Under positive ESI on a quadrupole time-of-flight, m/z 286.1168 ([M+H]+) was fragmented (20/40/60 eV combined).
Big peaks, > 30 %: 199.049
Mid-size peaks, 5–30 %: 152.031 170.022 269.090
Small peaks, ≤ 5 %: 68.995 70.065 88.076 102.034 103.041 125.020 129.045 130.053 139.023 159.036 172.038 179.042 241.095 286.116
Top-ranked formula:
C13H14F3N3O
Write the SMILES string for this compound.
CC(C)(CNc1ccc(C#N)c(C(F)(F)F)c1)C(N)=O
